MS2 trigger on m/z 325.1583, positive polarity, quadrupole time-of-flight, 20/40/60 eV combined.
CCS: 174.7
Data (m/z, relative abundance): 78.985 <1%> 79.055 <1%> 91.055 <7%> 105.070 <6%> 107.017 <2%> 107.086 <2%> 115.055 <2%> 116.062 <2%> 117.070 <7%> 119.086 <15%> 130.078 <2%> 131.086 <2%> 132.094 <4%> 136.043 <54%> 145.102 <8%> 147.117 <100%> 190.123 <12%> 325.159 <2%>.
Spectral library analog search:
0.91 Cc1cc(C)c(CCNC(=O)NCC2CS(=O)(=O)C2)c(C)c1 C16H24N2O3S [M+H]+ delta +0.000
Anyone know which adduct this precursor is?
[M+H]+
Formulas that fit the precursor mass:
C16H24N2O3S (+0.8 ppm), C9H24N8OS2 (-1.3 ppm), C18H22F2O3 (-8.3 ppm); 39 CHNOPSFCl formulas within 10 ppm
What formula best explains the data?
C16H24N2O3S
What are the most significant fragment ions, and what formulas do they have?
147.117 C11H15+; 136.043 C4H10NO2S+; 119.086 C9H11+
Indicative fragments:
91.055 = benzyl/tropylium
Give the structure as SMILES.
Cc1cc(C)c(CCNC(=O)N2CCS(=O)(=O)CC2)c(C)c1
